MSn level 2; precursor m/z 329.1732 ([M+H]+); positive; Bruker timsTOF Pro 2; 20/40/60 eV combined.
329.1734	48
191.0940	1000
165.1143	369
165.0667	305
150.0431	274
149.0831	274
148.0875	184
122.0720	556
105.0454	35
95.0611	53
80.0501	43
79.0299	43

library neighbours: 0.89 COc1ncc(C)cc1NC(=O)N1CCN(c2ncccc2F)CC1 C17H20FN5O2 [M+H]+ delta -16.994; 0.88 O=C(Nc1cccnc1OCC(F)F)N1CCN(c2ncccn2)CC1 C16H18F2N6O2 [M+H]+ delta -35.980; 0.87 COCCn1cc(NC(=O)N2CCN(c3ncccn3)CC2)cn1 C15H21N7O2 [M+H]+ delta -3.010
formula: C16H20N6O2
fragments: 191.0940 C9H11N4O+; 165.1143 C8H13N4+; 165.0667 C8H9N2O2+; 149.0831 C7H9N4+; 148.0875 C8H10N3+; 122.0720 C6H8N3+; 95.0611 C5H7N2+; 79.0299 C4H3N2+
groups: methoxy; urea; pyridine; piperazine; pyrimidine
smiles: COc1ncc(C)cc1NC(=O)N1CCN(c2ncccn2)CC1
name: N-(2-methoxy-5-methylpyridin-3-yl)-4-(pyrimidin-2-yl)piperazine-1-carboxamide
